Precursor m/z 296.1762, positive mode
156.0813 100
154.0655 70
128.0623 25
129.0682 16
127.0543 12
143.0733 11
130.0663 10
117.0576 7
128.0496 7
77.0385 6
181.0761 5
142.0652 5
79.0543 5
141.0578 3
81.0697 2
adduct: [M+H]+
formula: C18H21N3O
fragments: 156.0813 C11H10N+; 154.0655 C11H8N+; 127.0543 C10H7+
diagnostic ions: 77.0385 = phenyl
smiles: C(=O)(NCCc1ccc2ncccc2c1)C1CC(N)C2CC12
name: rac-(1R,2R,4S,5S)-4-amino-N-[2-(quinolin-6-yl)ethyl]bicyclo[3.1.0]hexane-2-carboxamide
instrument: Bruker timsTOF Pro 2
collision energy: 60 eV
ccs: 163.3
